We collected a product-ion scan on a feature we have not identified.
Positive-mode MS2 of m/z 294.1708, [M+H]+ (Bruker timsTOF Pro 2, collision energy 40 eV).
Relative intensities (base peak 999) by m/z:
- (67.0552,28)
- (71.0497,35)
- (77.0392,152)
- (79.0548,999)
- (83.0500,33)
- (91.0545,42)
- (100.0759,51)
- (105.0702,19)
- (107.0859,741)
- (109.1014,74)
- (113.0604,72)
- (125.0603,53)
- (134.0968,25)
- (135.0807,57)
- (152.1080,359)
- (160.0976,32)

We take [M+H]+, so the intact neutral weighs 294.1708 - 1.0073 = 293.1635 Da.
Searched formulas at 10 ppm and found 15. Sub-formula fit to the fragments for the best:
C9H23N7O2S +0.4 ppm, 87%
C16H23NO4 +2.8 ppm, 99%
C14H20FN5O -5.7 ppm, 93%
C10H24N5O3P +6.3 ppm, 88%
C9H20FN7O3 +8.0 ppm, 88%
Fragment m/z 113.0604 (C6H9O2+) is derivable from C16H23NO4 only; C14H20FN5O lacks the atoms for it.
best_formula=C16H23NO4 ppm_error=+2.8 rdbe=6
Working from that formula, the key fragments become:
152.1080 C9H14NO+, loss of C7H10O3
135.0807 C9H11O+, loss of C7H13NO3
125.0603 C7H9O2+, loss of C9H15NO2
113.0604 C6H9O2+, loss of C10H15NO2
109.1014 C8H13+, loss of C8H11NO4
107.0859 C8H11+, loss of C8H13NO4
100.0759 C5H10NO+, loss of C11H14O3
79.0548 C6H7+, loss of C10H17NO4
77.0392 C6H5+, loss of C10H19NO4
Identified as C1CC(CC(=O)O)(NC(=O)C2CC3C=CC2CC3)CCO1 (molecular formula C16H23NO4).
